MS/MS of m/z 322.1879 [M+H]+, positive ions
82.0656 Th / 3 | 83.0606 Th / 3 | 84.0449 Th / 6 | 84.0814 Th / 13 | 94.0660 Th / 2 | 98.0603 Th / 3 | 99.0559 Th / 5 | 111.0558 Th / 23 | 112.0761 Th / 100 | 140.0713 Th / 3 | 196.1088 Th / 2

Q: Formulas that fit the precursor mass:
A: C15H23N5O3 (+1.7 ppm), C14H27NO7 (+5.8 ppm), C15H26ClF2N3 (+7.1 ppm); 16 CHNOPSFCl formulas within 10 ppm
Q: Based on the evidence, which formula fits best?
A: C15H23N5O3
Q: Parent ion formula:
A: C15H24N5O3+
Q: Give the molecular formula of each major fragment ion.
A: 112.0761 C6H10NO+; 111.0558 C5H7N2O+; 99.0559 C4H7N2O+; 84.0814 C5H10N+; 84.0449 C4H6NO+
Q: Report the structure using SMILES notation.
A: Cc1nnc(C2CN(Cc3nc(CC(C)C)no3)CC(C)O2)o1
Q: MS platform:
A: Bruker timsTOF Pro 2
Q: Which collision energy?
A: 60 eV
Q: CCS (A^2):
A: 172.3
